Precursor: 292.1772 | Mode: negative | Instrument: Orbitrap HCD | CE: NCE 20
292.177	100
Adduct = [M-H]-
Formula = C14H23N5O2
Precursor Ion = C14H22N5O2-
